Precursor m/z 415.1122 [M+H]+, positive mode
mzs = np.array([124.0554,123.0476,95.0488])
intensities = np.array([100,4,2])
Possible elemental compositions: C21H19FN2O4S (-0.1 ppm), C13H15FN8O7 (+0.4 ppm), C11H24ClFN2O11 (-0.8 ppm), C16H20ClFN6O2S (+2.0 ppm), C15H21ClF6O4 (+4.0 ppm); 116 CHNOPSFCl formulas within 5 ppm
Which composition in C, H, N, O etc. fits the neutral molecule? C21H19FN2O4S
Translate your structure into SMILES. CS(=O)(=O)N(CC(=O)Nc1ccc(Oc2ccccc2)cc1)c1ccccc1F
Which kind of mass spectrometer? Orbitrap ID-X
Collision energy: NCE 60%
